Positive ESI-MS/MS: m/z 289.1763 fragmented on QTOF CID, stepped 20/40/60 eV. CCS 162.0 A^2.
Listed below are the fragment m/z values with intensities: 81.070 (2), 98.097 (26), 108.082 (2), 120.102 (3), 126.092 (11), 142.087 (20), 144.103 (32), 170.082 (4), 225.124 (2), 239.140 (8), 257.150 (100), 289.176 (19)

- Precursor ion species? [M+H]+
- Composition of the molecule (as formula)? C13H24N2O5
- Output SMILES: COCC(COC)NC(=O)N1CCC(C)C(C(=O)O)C1
- What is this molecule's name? 1-[(1,3-dimethoxypropan-2-yl)carbamoyl]-4-methylpiperidine-3-carboxylic acid
